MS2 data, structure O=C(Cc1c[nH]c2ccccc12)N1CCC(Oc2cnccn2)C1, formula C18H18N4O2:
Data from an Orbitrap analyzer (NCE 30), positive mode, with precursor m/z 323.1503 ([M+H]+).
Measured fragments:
mz = 70.0650 i = 100 id = C4H8N+, mz = 97.0396 i = 3 id = C4H5N2O+, mz = 130.0651 i = 71 id = C9H8N+, mz = 149.0709 i = 3 id = C8H9N2O+, mz = 151.0753 i = 4, mz = 158.0598 i = 5 id = C10H8NO+, mz = 166.0975 i = 26 id = C8H12N3O+, mz = 227.1180 i = 15 id = C14H15N2O+, mz = 323.1502 i = 6 id = C18H19N4O2+
